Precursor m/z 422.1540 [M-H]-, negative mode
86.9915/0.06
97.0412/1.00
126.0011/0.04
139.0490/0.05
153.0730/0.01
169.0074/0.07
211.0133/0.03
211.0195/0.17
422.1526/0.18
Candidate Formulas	C23H25N3O3S (-0.9 ppm), C12H22FN9O7 (-3.2 ppm), C12H28ClF2N7O3S (-4.3 ppm), C12H22F5N7O4 (-9.6 ppm); 164 CHNOPSFCl formulas within 10 ppm
Formula	C23H25N3O3S
Fragments	169.0074 C6H5N2O2S-, 126.0011 C5H4NOS-, 97.0412 C4H5N2O-, 86.9915 C3H3OS-
Groups	amide; thioether; benzene ring
Smiles	Cc1cc(NC(=O)CSCC(=O)N(C2CC2)C(C)c2cccc3ccccc23)no1
Instrument	Bruker timsTOF Pro 2
Collision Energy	20/40/60 eV combined
Ccs	196.2
